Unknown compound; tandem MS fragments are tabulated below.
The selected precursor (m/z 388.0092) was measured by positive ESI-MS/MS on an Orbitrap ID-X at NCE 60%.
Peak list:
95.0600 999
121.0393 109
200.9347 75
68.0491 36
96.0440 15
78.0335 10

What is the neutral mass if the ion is [M+H]+? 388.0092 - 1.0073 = 387.0019 Da.
Allowing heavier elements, C17H11BrFN3O2 fits at +0.1 ppm (RDBE 13).
The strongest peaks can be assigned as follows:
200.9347 C7H3BrFO+, loss of C10H9N3O
121.0393 C6H5N2O+, loss of C11H7BrFNO
95.0600 C5H7N2+, loss of C12H5BrFNO2
68.0491 C4H6N+, loss of C13H6BrFN2O2
Class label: Carbonyl compounds
The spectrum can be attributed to ERK5-IN-2, C17H11BrFN3O2, O=C(Nc1cccnc1)c1cc(C(=O)c2c(F)cccc2Br)c[nH]1.
